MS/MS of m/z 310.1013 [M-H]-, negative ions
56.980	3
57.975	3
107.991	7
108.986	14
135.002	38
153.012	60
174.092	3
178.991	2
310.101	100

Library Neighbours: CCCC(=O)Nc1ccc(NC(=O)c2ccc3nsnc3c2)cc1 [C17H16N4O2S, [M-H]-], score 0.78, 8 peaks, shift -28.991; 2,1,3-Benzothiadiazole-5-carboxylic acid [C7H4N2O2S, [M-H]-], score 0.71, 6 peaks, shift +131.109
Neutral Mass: 311.1092
Formula: C17H17N3OS
Precursor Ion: C17H16N3OS-
Fragments: 174.092 C11H12NO-; 135.002 C6H3N2S-
Smiles: CCC(C)c1ccccc1NC(=O)c1ccc2nsnc2c1
Name: N-[2-(butan-2-yl)phenyl]-2,1,3-benzothiadiazole-5-carboxamide
Instrument: Orbitrap ID-X
Collision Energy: NCE 20/45/60 merged
